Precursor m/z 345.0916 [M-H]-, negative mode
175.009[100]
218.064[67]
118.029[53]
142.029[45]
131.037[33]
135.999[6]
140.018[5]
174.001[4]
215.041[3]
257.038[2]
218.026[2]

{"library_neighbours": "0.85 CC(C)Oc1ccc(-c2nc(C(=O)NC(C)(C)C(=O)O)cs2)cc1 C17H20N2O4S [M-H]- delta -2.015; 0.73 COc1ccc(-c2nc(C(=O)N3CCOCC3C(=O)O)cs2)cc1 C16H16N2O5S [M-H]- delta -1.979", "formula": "C17H18N2O4S", "smiles": "C(C)(C)Oc1ccc(-c2nc(C(=O)NC3(C(=O)O)CC3)cs2)cc1", "name": "1-{2-[4-(propan-2-yloxy)phenyl]-1,3-thiazole-4-amido}cyclopropane-1-carboxylic acid", "instrument": "Bruker timsTOF Pro 2", "collision_energy": "40 eV", "ccs": "202.8"}
